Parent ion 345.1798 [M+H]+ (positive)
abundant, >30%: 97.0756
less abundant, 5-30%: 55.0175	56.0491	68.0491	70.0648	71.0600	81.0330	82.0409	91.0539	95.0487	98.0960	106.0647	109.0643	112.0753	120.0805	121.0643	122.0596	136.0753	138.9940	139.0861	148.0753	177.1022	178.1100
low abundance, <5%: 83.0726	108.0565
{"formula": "C19H24N2O4", "fragments": "148.0753 C9H10NO+; 139.0861 C7H11N2O+; 112.0753 C6H10NO+; 97.0756 C5H9N2+; 91.0539 C7H7+", "smiles": "Cc1ccccc1OCC(=O)N1CCN(CC(O)c2ccco2)CC1", "instrument": "Orbitrap ID-X", "collision_energy": "60% (normalized)"}
